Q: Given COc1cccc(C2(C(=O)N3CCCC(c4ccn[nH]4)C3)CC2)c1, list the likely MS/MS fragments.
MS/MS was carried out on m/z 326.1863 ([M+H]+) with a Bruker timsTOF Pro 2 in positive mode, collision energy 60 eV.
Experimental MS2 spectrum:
mz,Relative
91.0546,1.00
104.0624,0.17
107.0495,0.21
115.0546,0.59
117.0700,0.19
131.0495,0.26
132.0573,0.29
